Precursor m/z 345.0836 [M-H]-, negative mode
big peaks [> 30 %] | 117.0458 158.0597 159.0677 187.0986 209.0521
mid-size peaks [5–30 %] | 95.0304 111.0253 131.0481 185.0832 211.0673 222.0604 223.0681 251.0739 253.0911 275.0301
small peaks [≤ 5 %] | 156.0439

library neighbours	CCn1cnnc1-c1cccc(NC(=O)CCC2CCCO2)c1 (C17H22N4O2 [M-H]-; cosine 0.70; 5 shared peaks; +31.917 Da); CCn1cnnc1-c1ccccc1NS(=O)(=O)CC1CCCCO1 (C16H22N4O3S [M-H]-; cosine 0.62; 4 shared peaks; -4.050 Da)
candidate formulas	C16H15FN4O2S (+2.6 ppm), C9H23N4O4PS2 (+3.0 ppm), C10H16Cl2N10 (-8.0 ppm), C14H14F4N4S (+9.7 ppm); 102 CHNOPSFCl formulas within 10 ppm
formula	C16H15FN4O2S
precursor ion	C16H14FN4O2S-
fragments	187.0986 C10H11N4-, 159.0677 C8H7N4-, 95.0304 C6H4F-
smiles	n1ncn(CC)c1-c1cccc(NS(=O)(=O)c2cccc(F)c2)c1
instrument	Bruker timsTOF Pro 2
collision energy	60 eV
ccs	176.3
